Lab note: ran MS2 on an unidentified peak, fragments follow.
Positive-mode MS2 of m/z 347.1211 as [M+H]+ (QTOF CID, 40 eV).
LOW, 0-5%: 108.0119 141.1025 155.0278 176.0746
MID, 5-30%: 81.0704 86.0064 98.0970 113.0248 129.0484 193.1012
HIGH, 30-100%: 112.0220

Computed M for [M+H]+: 347.1211 - 1.0073 = 346.1138
formula_candidates=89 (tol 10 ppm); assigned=C13H22N4O3S2; error=+1.4 ppm; rdbe=5
Here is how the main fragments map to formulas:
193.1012 C7H17N2O2S+, loss of C6H6N2OS
176.0746 C7H14NO2S+, loss of C6H9N3OS
129.0484 C5H9N2S+, loss of C8H14N2O3S
112.0220 C5H6NS+, loss of C8H17N3O3S
108.0119 C2H6NO2S+, loss of C11H17N3OS
98.0970 C6H12N+, loss of C7H11N3O3S2
86.0064 C3H4NS+, loss of C10H19N3O3S
81.0704 C6H9+, loss of C7H14N4O3S2
Substructure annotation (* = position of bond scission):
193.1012 *NC1CCCCC1NS(C)(=O)=O
176.0746 *C1CCCCC1NS(C)(=O)=O
129.0484 *NC(C)c1nccs1
112.0220 *C(C)c1nccs1
Answer: C13H22N4O3S2, CC(NC(=O)NC1CCCCC1NS(C)(=O)=O)c1nccs1
